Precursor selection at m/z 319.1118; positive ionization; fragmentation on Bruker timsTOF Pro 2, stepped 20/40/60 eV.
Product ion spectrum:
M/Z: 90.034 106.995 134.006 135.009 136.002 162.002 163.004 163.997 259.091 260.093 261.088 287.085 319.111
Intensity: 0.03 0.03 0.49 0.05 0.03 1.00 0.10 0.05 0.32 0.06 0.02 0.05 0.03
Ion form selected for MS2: [M+H]+. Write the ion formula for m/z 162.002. C8H4NOS+. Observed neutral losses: CH4O (methanol) to 287.085. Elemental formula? C16H18N2O3S. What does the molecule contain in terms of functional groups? ester, amide, methoxy, benzene ring, thiazole. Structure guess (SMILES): COC(=O)C1(NC(=O)c2ccc3ncsc3c2)CCCCC1.
